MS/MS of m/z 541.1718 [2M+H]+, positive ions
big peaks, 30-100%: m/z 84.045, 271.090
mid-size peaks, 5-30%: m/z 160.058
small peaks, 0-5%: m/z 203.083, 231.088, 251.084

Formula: C12H12F2N2O3
Fragments: 84.045 C4H6NO+
Smiles: c1cc(OC(F)F)ccc1NC(=O)C1CCC(=O)N1
Instrument: Bruker timsTOF Pro 2
Collision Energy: 20/40/60 eV combined
Ccs: 212.8
